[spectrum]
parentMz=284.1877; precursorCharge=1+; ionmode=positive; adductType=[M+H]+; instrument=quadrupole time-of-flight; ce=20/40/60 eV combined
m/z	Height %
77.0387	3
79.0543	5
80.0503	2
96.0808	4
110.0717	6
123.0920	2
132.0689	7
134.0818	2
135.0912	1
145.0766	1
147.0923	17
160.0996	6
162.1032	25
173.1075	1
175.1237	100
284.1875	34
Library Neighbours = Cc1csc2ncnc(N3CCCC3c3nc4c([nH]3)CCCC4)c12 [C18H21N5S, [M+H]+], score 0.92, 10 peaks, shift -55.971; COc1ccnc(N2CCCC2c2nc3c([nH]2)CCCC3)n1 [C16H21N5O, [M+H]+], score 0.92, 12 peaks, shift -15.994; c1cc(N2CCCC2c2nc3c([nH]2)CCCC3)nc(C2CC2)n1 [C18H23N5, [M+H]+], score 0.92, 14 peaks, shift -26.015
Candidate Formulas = C16H21N5 (+2.6 ppm), C10H23F2N5O2 (-5.5 ppm), C15H25NO4 (+7.3 ppm); 11 CHNOPSFCl formulas within 10 ppm
Formula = C16H21N5
Precursor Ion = C16H22N5+
Fragments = 175.1237 C11H15N2+, 162.1032 C9H12N3+, 160.0996 C10H12N2+, 147.0923 C9H11N2+, 132.0689 C8H8N2+, 110.0717 C5H8N3+
Smiles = Cc1cc(N2CCCC2c2nc3c([nH]2)CCCC3)ncn1
Name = 2-[1-(6-methylpyrimidin-4-yl)pyrrolidin-2-yl]-4,5,6,7-tetrahydro-1H-1,3-benzodiazole
